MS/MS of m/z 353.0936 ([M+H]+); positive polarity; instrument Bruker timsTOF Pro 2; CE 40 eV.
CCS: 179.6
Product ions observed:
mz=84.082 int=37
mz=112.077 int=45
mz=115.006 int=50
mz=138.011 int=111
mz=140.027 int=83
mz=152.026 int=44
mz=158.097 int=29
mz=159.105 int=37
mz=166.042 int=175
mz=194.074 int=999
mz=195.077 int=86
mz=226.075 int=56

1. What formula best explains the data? C16H18Cl2N4O
2. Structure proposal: O=C(Cn1cc(Cl)cn1)NC1CCCN(c2ccccc2Cl)C1
3. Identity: 2-(4-chloro-1H-pyrazol-1-yl)-N-[1-(2-chlorophenyl)piperidin-3-yl]acetamide
